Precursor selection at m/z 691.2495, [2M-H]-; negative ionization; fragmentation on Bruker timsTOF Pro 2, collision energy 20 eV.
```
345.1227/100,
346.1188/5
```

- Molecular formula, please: C17H14N8O
- Give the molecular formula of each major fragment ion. 345.1227 C17H13N8O-
